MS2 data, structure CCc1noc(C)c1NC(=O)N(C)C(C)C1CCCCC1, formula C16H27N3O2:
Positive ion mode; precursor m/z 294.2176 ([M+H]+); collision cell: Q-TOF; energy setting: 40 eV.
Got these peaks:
**+++ (30-100%)** 69.070,111.118
**++ (5-30%)** 72.045
**+ (0-5%)** 110.060
CCS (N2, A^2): 173.8
